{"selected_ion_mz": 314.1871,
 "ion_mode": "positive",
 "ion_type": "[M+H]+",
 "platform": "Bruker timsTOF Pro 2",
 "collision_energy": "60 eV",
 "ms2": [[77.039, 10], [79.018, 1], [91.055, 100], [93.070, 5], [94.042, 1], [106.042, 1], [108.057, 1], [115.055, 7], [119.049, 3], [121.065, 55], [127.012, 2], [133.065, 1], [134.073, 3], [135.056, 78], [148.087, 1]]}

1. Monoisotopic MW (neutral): 313.1790
2. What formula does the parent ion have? C18H24N3O2+
3. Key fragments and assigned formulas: 135.056 C7H7N2O+; 121.065 C8H9O+; 91.055 C7H7+
4. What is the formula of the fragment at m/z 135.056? C7H7N2O+
5. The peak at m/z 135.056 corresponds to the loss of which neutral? C11H17NO
6. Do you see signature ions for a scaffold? 91.055 = benzyl/tropylium, 77.039 = phenyl
7. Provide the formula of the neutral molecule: C18H23N3O2
8. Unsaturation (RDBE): 9
9. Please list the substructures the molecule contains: amide; methoxy; benzene ring; pyrazole
10. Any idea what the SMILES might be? COc1ccccc1CC(C)N(C)C(=O)c1cc2n(n1)CCC2
